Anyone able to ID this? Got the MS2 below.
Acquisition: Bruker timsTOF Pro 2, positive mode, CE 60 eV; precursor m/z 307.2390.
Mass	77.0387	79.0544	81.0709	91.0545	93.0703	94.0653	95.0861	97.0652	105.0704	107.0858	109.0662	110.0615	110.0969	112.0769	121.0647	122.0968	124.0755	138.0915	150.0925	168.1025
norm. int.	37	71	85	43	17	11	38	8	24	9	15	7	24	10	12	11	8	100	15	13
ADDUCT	[M+H]+
FORMULA	C18H30N2O2
SMILES	O=C(NCCC1=CCCCCC1)N1CCC2(CCOCC2)C1
